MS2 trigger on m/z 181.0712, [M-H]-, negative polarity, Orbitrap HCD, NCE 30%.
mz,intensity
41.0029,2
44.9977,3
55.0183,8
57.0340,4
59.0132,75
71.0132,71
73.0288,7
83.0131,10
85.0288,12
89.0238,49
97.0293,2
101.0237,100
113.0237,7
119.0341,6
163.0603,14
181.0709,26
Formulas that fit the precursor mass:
C5H9F3N4 (+3.0 ppm), C6H14O6 (-3.1 ppm), C7H15FO2S (+4.4 ppm)
Molecular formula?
C6H14O6
Class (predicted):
Organic oxygen compounds > Organooxygen compounds > Carbohydrates and carbohydrate conjugates
Suggested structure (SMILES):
OCC(O)C(O)C(O)C(O)CO
Any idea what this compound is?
Allitol
Organism(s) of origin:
Theonella swinhoei, Aronia melanocarpa, Schefflera bodinieri, Escherichia coli, among others
